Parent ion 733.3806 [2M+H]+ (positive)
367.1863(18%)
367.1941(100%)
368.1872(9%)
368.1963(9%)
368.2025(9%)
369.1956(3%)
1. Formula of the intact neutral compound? C21H23FN4O
2. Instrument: Bruker timsTOF Pro 2
3. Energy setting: 20 eV
4. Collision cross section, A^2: 257.9
